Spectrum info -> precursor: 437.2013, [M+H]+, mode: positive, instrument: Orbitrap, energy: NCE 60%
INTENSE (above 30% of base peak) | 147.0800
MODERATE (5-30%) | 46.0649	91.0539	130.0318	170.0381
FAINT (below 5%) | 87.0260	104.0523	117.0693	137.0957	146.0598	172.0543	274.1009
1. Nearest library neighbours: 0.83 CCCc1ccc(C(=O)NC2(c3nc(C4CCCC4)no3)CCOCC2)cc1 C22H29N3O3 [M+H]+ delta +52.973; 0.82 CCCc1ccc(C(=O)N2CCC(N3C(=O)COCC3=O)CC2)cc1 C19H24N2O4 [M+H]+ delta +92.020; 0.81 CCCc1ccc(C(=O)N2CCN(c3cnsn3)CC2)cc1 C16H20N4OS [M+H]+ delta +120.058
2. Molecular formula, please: C24H28N4O2S
3. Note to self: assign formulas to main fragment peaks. 170.0381 C6H8N3OS+, 147.0800 C10H11O+, 91.0539 C7H7+, 87.0260 C4H7S+
4. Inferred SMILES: CC(C)c1ccc(C(=O)NC(Cc2ccccc2)c2nnc(N3CCSCC3)o2)cc1
